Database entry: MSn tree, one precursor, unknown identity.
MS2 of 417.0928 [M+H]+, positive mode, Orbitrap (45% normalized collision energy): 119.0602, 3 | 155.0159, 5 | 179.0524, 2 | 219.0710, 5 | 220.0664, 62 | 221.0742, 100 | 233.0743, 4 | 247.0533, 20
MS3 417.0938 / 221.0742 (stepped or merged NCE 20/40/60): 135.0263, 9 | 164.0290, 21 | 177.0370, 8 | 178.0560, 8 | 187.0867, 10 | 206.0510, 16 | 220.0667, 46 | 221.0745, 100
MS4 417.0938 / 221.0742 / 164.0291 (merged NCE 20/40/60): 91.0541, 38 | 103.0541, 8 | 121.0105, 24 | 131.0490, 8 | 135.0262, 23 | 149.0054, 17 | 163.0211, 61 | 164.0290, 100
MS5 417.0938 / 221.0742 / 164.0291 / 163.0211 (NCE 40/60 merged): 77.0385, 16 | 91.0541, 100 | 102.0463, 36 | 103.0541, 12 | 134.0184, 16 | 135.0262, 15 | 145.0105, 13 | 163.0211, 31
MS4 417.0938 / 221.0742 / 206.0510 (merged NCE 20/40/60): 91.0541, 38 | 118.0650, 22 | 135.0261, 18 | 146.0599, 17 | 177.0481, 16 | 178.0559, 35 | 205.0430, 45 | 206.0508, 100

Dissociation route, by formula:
C20H21N2O4S2+, minus C9H8O3S gives C11H13N2OS+, minus CH3 gives C10H10N2OS+
{"formula": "C20H20N2O4S2", "smiles": "s1c(NC(=O)CS(=O)(=O)c2ccc(C)cc2)nc(-c2ccc(OC)cc2)c1C"}
